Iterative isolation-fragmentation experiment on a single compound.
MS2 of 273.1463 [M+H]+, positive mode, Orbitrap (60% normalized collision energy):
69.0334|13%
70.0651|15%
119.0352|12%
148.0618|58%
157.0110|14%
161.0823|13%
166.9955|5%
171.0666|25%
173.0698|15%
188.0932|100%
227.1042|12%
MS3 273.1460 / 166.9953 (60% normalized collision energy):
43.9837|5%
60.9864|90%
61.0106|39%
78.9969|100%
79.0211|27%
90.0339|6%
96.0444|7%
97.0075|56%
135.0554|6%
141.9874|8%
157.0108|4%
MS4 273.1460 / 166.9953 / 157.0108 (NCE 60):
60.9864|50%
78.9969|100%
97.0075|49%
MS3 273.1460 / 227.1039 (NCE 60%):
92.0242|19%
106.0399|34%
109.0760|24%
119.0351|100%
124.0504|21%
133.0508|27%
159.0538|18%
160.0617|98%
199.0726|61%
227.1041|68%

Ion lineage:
C13H17N6O+, minus C2H6O gives C11H11N6+
What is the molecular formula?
C13H16N6O
Predicted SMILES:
O=C1CCCN1C1CCN(c2ncnc3nc[nH]c23)C1
